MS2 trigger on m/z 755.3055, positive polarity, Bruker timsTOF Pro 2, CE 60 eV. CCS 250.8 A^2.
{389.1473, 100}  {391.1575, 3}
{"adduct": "[2M+Na]+", "formula": "C21H22N2O4"}
